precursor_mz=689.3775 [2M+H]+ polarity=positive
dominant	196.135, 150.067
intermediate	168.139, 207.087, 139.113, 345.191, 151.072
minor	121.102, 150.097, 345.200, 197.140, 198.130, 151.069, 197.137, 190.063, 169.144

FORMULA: C18H24N4O3
RDBE: 9
SMILES: O=C(CCC1CCCCC1)NCC(=O)Nc1ccc2[nH]c(=O)[nH]c2c1
INSTRUMENT: Bruker timsTOF Pro 2
COLLISION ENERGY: 40 eV
CCS: 256.3
